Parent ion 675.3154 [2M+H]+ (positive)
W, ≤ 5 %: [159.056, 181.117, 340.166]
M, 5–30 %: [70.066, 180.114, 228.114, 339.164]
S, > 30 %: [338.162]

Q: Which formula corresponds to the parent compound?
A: C18H19N5O2
Q: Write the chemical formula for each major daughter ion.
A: 338.162 C18H20N5O2+, 228.114 C13H14N3O+, 180.114 C9H14N3O+
Q: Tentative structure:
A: O=C(Cc1n[nH]c2ccccc12)N1CCCC1c1noc(C2CC2)n1
Q: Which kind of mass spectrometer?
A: Bruker timsTOF Pro 2
Q: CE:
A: 40 eV
Q: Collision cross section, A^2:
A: 247.7
